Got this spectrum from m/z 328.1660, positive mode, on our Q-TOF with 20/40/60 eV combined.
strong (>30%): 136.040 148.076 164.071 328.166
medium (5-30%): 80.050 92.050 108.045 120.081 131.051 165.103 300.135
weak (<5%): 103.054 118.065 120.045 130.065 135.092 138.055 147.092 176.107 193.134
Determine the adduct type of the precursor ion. [M+H]+. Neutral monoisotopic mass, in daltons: 327.1583. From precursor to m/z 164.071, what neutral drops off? C9H12N2O. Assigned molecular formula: C18H21N3O3. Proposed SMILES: CCOc1nc(C)ccc1C(=O)NC1CCOC1c1cccnc1.
